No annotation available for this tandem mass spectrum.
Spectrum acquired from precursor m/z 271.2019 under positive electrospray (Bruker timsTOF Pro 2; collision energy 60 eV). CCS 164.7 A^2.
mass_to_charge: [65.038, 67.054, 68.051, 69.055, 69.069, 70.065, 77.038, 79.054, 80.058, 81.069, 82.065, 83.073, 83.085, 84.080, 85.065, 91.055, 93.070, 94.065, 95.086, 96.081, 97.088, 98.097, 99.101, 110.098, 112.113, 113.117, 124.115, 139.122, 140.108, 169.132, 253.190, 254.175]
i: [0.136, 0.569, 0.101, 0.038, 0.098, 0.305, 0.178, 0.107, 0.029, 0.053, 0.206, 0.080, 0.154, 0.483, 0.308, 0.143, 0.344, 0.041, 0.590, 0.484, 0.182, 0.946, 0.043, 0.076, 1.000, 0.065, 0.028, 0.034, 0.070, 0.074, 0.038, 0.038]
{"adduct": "[M+H]+", "neutral_mass": "270.1943", "precursor_ion": "C14H27N2O3+", "fragments": "112.113 C7H14N+; 98.097 C6H12N+; 96.081 C6H10N+; 95.086 C7H11+; 67.054 C5H7+", "diagnostic_ions": "84.080 = tetrahydropyridinium (piperidine type)", "formula": "C14H26N2O3", "rdbe": "3", "groups": "amide, secondary amine, piperidine", "smiles": "C(OCC(=O)NCC1NCCCC1C)C1CCCO1"}
